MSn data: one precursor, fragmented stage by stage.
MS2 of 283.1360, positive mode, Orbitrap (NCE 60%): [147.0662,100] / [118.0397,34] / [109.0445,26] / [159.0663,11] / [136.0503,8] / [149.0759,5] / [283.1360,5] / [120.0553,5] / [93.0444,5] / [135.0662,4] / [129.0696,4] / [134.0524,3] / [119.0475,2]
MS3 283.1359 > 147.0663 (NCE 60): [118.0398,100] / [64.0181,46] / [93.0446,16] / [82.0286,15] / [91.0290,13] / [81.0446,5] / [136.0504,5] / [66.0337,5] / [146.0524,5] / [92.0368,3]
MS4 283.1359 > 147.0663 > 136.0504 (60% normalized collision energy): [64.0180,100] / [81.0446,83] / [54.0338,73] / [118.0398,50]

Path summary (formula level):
C16H16FN4+ -(C9H9F)-> C7H7N4+
Q: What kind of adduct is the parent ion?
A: [M+H]+
Q: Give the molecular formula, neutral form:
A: C16H15FN4
Q: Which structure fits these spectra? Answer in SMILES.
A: Fc1ccccc1C1CCN(c2ncnc3[nH]ccc23)C1
